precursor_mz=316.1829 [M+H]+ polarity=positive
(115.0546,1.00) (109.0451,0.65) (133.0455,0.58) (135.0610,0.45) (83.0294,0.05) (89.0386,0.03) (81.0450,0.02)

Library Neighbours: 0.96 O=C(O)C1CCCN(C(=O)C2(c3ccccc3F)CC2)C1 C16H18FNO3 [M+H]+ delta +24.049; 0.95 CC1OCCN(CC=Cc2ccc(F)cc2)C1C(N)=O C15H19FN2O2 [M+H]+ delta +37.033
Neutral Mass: 315.1747
Formula: C18H22FN3O
Precursor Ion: C18H23FN3O+
Fragments: 133.0455 C9H6F+, 115.0546 C9H7+, 109.0451 C7H6F+
Name: (2S,3S)-2-(1-ethyl-1H-imidazol-2-yl)-N-[3-(4-fluorophenyl)prop-2-en-1-yl]oxolan-3-amine
Smiles: CCn1ccnc1C1OCCC1NCC=Cc1ccc(F)cc1
Instrument: Bruker timsTOF Pro 2
Collision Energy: 60 eV
Ccs: 176.8
